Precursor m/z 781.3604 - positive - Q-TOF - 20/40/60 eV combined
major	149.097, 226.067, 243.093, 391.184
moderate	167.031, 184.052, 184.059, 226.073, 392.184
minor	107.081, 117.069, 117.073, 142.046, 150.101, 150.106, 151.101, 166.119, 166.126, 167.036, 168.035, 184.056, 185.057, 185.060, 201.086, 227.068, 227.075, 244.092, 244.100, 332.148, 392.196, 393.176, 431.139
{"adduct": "[2M+H]+", "formula": "C21H24F2N2O3", "fragments": "243.093 C11H13F2N2O2+; 117.069 C9H9+", "name": "3-(2,6-difluorophenyl)-3-acetamido-N-(1-methoxy-2-phenylpropan-2-yl)propanamide", "smiles": "COCC(C)(NC(=O)CC(NC(C)=O)c1c(F)cccc1F)c1ccccc1"}
